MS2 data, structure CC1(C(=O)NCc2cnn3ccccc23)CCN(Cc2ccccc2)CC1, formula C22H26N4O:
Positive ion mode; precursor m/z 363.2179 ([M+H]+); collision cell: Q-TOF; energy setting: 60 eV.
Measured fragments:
131.0610 , 100 (C8H7N2+); 104.0501 , 41 (C7H6N+); 91.0548 , 96 (C7H7+); 78.0348 , 10 (C5H4N+); 65.0395 , 3 (C5H5+)
Ion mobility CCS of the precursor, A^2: 190.2
